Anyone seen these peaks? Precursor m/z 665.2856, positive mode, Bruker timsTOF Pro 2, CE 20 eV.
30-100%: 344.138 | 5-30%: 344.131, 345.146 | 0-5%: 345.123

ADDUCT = [2M+Na]+
FORMULA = C19H19N3O2
FRAGMENTS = 344.138 C19H19N3NaO2+
